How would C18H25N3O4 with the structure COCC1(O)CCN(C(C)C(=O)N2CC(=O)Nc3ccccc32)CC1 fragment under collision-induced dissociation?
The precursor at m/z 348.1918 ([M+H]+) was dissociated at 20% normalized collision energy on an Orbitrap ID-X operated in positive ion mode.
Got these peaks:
	154.1225:18 <C9H16NO+>
	161.0709:2 <C9H9N2O+>
	172.1331:100 <C9H18NO2+>
	330.1812:8 <C18H24N3O3+>
	348.1914:35 <C18H26N3O4+>
